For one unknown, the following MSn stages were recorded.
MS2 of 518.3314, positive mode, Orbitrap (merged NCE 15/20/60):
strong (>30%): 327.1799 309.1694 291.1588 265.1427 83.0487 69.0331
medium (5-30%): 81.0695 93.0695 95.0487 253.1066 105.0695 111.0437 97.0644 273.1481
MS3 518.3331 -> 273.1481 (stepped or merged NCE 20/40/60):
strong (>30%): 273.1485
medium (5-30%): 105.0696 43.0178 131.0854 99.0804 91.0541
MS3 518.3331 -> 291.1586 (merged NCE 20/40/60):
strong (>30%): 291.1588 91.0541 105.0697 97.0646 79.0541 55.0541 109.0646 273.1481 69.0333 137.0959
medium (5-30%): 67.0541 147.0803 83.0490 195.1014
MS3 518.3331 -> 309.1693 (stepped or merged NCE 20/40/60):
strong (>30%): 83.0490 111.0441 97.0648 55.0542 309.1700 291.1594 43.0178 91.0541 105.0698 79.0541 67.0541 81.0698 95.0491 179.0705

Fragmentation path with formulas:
C26H48NO9+ -(C9H27NO6)-> C17H21O3+
C26H48NO9+ -(C9H25NO5)-> C17H23O4+
C26H48NO9+ -(C9H23NO4)-> C17H25O5+
{"adduct": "[M+NH4]+", "formula": "C26H44O9", "class": "Fatty Acyls / Fatty acids and conjugates", "smiles": "CC(=CC(=O)OCCCCCCCCC(=O)O)CC1OCC(CC2OC2C(C)C(C)O)C(O)C1O", "name": "Mupirocin", "main_genus": "Pseudomonas"}
